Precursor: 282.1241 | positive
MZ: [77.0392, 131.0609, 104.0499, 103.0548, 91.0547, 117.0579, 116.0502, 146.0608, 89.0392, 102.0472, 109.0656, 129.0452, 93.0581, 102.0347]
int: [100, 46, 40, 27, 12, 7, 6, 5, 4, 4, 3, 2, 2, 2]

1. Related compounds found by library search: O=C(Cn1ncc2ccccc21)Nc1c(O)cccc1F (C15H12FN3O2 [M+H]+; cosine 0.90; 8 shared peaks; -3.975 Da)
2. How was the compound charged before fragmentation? [M+H]+
3. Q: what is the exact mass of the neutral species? 281.1164
4. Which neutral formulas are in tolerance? C16H15N3O2 (+1.4 ppm), C11H16ClN7 (+4.5 ppm), C11H15F4N3O (+6.0 ppm), C9H12FN9O (+6.9 ppm); 22 CHNOPSFCl formulas within 10 ppm
5. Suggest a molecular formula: C16H15N3O2
6. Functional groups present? amide; phenol; benzene ring; pyrazole
7. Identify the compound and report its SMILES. c12ccccc1n(CC(=O)Nc1cccc(C)c1O)nc2
8. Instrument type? Bruker timsTOF Pro 2
9. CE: 60 eV
10. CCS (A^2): 166.3
